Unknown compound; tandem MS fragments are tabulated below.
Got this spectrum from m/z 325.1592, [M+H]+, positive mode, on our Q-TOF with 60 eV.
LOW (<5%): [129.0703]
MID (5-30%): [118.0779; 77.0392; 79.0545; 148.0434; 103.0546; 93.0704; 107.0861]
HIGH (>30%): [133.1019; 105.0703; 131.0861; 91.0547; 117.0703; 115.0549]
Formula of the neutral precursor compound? C16H24N2O3S. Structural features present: amide; tertiary amine; benzene ring. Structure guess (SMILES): Cc1ccc(C(C)NC(=O)CN2CCS(=O)(=O)CC2)cc1C. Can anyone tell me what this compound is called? N-[1-(3,4-dimethylphenyl)ethyl]-2-(1,1-dioxo-1lambda6-thiomorpholin-4-yl)acetamide.
